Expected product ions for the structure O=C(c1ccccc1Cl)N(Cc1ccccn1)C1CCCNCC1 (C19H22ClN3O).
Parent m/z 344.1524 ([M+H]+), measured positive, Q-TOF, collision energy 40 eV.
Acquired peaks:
peak_mz: 81.0694 92.0490 98.0963 138.9950 229.0539 247.0642
Abund: 0.03 0.07 1.00 0.42 0.06 0.05
ann: [C6H9+] [C6H6N+] [C6H12N+] [C7H4ClO+] [C13H10ClN2+] [C13H12ClN2O+]
